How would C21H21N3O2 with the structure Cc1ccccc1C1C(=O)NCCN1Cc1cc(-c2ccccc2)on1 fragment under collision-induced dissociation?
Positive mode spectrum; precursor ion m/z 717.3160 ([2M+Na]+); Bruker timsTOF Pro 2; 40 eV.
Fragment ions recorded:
│ Product m/z │ norm. int. │ ion │
│ 132.0810 │ 0.03 │ C9H10N+ │
│ 175.1235 │ 0.08 │ C11H15N2+ │
│ 203.1182 │ 0.28 │ C12H15N2O+ │
│ 225.1001 │ 0.53 │ C12H14N2NaO+ │
│ 370.1525 │ 1.00 │ C21H21N3NaO2+ │
CCS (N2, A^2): 273.9
